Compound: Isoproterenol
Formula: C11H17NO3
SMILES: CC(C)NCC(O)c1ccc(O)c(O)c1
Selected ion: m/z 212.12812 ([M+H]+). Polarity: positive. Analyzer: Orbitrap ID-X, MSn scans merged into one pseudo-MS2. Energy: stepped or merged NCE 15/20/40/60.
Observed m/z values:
large [above 30% of base peak]: 194.11743; 152.07046; 107.04899
medium [5-30%]: 135.04395; 134.05991; 106.06500; 95.04900; 81.03332; 79.05405; 77.03842; 51.02287
small [below 5%]: 212.12796; 109.02823; 55.01776; 44.04943
